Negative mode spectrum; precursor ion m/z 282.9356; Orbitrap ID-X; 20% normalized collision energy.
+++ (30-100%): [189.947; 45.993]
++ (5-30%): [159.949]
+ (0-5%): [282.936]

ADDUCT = [M-H]-
NEUTRAL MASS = 283.9425
CANDIDATE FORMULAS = C7H6Cl2N2O4S (+1.2 ppm), C5H8Cl2FO6P (+3.2 ppm), C7H2F2O8S (-3.4 ppm); 18 CHNOPSFCl formulas within 5 ppm
FORMULA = C7H6Cl2N2O4S
PRECURSOR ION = C7H5Cl2N2O4S-
SMILES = CNS(=O)(=O)c1c(Cl)cc(Cl)cc1[N+](=O)[O-]
